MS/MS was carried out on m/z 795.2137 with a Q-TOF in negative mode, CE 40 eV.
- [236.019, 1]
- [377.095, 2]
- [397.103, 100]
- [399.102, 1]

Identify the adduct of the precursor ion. [2M-H]-
Deduce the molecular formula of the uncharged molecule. C21H19FN2O3S
Putative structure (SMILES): O=C(c1csc(Cc2ccccc2F)n1)N1CCOC(c2cccc(O)c2)C1
